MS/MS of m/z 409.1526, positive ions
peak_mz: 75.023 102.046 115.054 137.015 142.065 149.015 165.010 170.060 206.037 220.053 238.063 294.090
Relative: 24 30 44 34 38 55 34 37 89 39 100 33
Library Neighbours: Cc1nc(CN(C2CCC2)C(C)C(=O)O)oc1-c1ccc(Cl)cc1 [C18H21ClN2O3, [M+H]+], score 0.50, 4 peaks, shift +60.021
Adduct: [M+H]+
Candidate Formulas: C11H27ClFN6O5P (0.0 ppm), C20H25ClN2O5 (+0.3 ppm), C10H23ClF2N8O5 (+1.3 ppm), C17H29Cl2F3O3 (+1.8 ppm), C27H18F2N2 (+3.7 ppm); 83 CHNOPSFCl formulas within 5 ppm
Formula: C20H25ClN2O5
Fragments: 238.063 C12H13ClNO2+; 220.053 C12H11ClNO+; 206.037 C11H9ClNO+
Instrument: Orbitrap ID-X, MSn scans merged into one pseudo-MS2
Collision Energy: merged NCE 20/30/40/60
